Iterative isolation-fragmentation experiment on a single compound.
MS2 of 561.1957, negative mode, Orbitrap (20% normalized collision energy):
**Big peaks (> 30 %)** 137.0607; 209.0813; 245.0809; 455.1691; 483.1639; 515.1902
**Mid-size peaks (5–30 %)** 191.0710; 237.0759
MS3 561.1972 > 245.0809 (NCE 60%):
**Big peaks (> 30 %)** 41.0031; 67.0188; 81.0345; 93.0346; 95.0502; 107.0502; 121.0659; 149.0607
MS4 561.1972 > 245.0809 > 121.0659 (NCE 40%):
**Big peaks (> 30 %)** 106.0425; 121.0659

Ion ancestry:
C28H33O12- -(C14H20O8)-> C14H13O4- -(C6H4O3)-> C8H9O-
Precursor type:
[M+HCOO]-
Which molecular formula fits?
C27H32O10
Can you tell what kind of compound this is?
Eicosanoids
NP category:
Terpenoids; Triterpenoids; Limonoids
Translate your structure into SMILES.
COC(=O)C(O)C1C2(C)CC3(O)C(C(=O)C2O)C24OC25CC(=O)OC(c2ccoc2)C5(C)CCC4C13C
